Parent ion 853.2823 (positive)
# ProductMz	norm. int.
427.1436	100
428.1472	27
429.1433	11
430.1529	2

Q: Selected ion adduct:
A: [2M+H]+
Q: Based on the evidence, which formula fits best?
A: C21H22N4O4S
Q: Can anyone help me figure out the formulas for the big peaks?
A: 427.1436 C21H23N4O4S+
Q: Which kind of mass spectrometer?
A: Bruker timsTOF Pro 2
Q: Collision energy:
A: 40 eV
Q: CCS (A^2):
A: 280.7
